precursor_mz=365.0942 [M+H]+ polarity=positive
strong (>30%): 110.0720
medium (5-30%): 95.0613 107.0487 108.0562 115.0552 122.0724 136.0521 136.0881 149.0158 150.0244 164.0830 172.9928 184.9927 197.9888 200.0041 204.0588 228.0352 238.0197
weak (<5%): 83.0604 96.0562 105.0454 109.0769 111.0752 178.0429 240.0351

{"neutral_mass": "364.0858", "candidate_formulas": "C17H18Cl2N4O (+3.2 ppm), C20H16N2O3S (-3.4 ppm), C11H20F3N2O4PS (+9.8 ppm); 143 CHNOPSFCl formulas within 10 ppm", "formula": "C17H18Cl2N4O", "fragments": "228.0352 C11H12Cl2N+, 150.0244 C9H7Cl+, 110.0720 C5H8N3+, 108.0562 C5H6N3+, 95.0613 C5H7N2+", "name": "3-(5,7-dichloro-1,2,3,4-tetrahydroisoquinolin-2-yl)-1-(1-methyl-1H-pyrazol-4-yl)pyrrolidin-2-one", "smiles": "Cn1cc(N2CCC(N3CCc4c(Cl)cc(Cl)cc4C3)C2=O)cn1", "instrument": "Bruker timsTOF Pro 2", "collision_energy": "60 eV", "ccs": "188.3"}
